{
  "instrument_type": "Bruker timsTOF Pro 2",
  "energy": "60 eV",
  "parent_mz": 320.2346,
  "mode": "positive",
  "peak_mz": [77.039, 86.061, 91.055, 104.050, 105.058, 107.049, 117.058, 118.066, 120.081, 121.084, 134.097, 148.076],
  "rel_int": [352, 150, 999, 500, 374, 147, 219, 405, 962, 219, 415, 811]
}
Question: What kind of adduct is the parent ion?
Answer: [M+H]+
Question: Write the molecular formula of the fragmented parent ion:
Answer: C18H30N3O2+
Question: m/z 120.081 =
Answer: C8H10N+
Question: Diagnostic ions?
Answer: 77.039 = phenyl
Question: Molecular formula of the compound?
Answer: C18H29N3O2
Question: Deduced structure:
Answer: C1(C)CN(CCN(C)C(=O)c2ccccc2N(C)C)CC(C)O1
Question: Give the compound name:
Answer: 2-(dimethylamino)-N-{2-[(2R,6S)-2,6-dimethylmorpholin-4-yl]ethyl}-N-methylbenzamide
